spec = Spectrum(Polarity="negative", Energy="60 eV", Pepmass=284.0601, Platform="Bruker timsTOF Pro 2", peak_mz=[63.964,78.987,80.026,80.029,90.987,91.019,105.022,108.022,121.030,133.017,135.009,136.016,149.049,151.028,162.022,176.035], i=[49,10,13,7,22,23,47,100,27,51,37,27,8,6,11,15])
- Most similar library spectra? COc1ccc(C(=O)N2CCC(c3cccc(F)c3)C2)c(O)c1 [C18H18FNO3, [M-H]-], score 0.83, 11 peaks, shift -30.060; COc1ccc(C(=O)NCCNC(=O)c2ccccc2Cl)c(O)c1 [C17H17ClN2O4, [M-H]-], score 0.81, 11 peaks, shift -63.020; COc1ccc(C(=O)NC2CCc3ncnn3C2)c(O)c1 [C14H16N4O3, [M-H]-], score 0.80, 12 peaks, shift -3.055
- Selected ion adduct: [M-H]-
- Anyone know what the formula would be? C12H15NO5S
- Main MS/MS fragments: 135.009 C7H3O3-; 133.017 C7H3NO2-; 108.022 C6H4O2-; 105.022 C6H3NO-; 63.964 O2S-
- What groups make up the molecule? amide; sulfone; phenol; methoxy; benzene ring
- Output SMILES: COc1ccc(C(=O)N2CCS(=O)(=O)CC2)c(O)c1
